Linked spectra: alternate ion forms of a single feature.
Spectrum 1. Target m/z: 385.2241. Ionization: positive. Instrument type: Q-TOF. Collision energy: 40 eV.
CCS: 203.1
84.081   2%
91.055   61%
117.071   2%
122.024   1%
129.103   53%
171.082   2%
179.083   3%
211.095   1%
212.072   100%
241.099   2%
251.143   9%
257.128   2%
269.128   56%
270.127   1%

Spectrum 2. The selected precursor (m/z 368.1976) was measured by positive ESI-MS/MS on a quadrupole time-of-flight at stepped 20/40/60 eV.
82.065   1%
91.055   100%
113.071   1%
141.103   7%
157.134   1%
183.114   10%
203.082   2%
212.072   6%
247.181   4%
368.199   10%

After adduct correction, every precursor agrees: 367.1903 from 385.2241 as [M+NH4]+, 367.1903 from 368.1976 as [M+H]+.
{"formula": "C21H25N3O3", "fragments": "from the [M+NH4]+ precursor, 269.128 C16H17N2O2+, 212.072 C13H10NO2+, 179.083 C9H11N2O2+, 129.103 C6H13N2O+, 91.055 C7H7+", "smiles": "CC(=O)N(C)C1CCN(C(=O)c2ccc(OCc3ccccc3)nc2)CC1"}
